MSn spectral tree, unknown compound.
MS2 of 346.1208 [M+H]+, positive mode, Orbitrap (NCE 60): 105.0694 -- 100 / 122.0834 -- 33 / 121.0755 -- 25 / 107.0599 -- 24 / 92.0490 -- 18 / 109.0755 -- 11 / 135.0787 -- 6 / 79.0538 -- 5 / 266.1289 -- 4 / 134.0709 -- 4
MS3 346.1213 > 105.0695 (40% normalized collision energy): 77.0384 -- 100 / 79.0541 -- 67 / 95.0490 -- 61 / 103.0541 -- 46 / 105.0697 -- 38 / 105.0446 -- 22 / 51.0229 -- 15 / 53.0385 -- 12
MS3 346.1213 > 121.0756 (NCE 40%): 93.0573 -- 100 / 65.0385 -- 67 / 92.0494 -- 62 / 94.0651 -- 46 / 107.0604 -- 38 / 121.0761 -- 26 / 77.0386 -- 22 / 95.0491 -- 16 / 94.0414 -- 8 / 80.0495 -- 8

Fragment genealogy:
C17H20N3O3S+ -(C9H11N3O3S)-> C8H9+
C17H20N3O3S+ -(C10H11NO3S)-> C7H9N2+
FORMULA: C17H19N3O3S
SMILES: c1c(NC(=O)C(C)c2ccccc2)ccc2c1N(C)S(=O)(=O)N2C
